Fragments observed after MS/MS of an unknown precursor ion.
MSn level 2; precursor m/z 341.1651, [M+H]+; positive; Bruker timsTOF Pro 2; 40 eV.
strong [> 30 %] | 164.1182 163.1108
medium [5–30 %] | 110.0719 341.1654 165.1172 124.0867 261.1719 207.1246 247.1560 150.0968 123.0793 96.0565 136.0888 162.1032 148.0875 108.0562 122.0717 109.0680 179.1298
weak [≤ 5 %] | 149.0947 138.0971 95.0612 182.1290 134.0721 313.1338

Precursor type [M+H]+; M(neutral) = 341.1651 - 1.0073 = 340.1578 Da.
Of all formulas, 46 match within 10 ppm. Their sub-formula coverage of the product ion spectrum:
C12H25FN4O4S -0.7 ppm, 86%
C10H19F3N8O2 -1.4 ppm, 86%
C15H24N4O3S +2.7 ppm, 95%
C9H25N8O2PS +5.7 ppm, 90%
C12H20N8O4 -8.6 ppm, 90%
C15H24N4O3S explains the most fragment signal, so it is taken as the formula (+2.7 ppm, 6 rings plus double bonds).
Main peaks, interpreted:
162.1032 C9H12N3+, loss of C6H13NO3S
148.0875 C8H10N3+, loss of C7H15NO3S
124.0867 C6H10N3+, loss of C9H15NO3S
122.0717 C6H8N3+, loss of C9H17NO3S
110.0719 C5H8N3+, loss of C10H17NO3S
108.0562 C5H6N3+, loss of C10H19NO3S
96.0565 C4H6N3+, loss of C11H19NO3S
Observed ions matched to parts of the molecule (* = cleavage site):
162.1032 *C1CCCN(c2ccnn2C)C1
148.0875 *C1CCCN(c2ccnn2*)C1
96.0565 *N(*)c1ccnn1C
Our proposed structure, Cn1nccc1N1CCCC(NC(=O)C2(S(C)(=O)=O)CCC2)C1, matches the formula C15H24N4O3S.
